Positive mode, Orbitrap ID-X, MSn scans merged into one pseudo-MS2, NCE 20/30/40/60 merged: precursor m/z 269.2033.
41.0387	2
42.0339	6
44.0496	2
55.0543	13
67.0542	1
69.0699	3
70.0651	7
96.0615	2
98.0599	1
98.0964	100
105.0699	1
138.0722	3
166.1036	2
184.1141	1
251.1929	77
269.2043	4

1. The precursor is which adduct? [M+H-H2O]+
2. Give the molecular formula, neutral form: C13H27BN2O4
3. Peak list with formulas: 251.1929 C13H24BN2O2+; 138.0722 C6H9BNO2+; 98.0964 C6H12N+; 70.0651 C4H8N+; 69.0699 C5H9+; 55.0543 C4H7+; 42.0339 C2H4N+
4. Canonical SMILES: NC(CCCCB(O)O)(CCN1CCCCC1)C(=O)O
5. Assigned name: Arginase inhibitor 1
